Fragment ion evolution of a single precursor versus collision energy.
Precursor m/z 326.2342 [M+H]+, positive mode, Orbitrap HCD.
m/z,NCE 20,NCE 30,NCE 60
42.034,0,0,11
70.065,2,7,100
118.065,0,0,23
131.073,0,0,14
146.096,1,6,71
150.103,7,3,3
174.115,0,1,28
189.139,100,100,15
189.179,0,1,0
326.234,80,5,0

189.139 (C12H17N2+) dominates at low energy and 70.065 (C4H8N+) at high energy.
{"fragments": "189.139 C12H17N2+, 174.115 C11H14N2+, 146.096 C10H12N+, 131.073 C9H9N+, 118.065 C8H8N+, 70.065 C4H8N+, 42.034 C2H4N+", "formula": "C19H27N5", "class": "Diazinanes / Piperazines", "smiles": "Cc1ccccc1N1CCN(CCc2nnc3n2CCCC3)CC1", "name": "Dapiprazole"}
